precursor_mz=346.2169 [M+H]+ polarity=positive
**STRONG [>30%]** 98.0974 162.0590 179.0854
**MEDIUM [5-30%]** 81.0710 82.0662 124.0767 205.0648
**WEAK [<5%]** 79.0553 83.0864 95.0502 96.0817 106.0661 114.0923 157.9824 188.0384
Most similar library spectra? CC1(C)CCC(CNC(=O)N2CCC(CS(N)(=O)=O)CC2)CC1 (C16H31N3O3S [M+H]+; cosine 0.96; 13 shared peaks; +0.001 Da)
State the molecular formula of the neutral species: C16H31N3O3S
Assign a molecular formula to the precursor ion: C16H32N3O3S+
Fragment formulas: 162.0590 C6H12NO2S+, 124.0767 C7H10NO+, 98.0974 C6H12N+, 95.0502 C6H7O+, 82.0662 C5H8N+, 81.0710 C6H9+
Detected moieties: sulfonamide, urea, piperidine
Best-matching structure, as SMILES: N1(C(=O)NC(C)CC2CCCCC2)CCC(CS(N)(=O)=O)CC1
MS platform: Bruker timsTOF Pro 2
CE: 40 eV
Collision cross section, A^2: 184.5
